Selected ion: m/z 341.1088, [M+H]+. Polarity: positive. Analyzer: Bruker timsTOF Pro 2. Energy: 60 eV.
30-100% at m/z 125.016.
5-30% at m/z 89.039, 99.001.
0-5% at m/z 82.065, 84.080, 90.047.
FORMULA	C16H21ClN2O2S
NAME	N-[(1-acetylpyrrolidin-3-yl)methyl]-2-{[(4-chlorophenyl)methyl]sulfanyl}acetamide
SMILES	CC(=O)N1CCC(CNC(=O)CSCc2ccc(Cl)cc2)C1
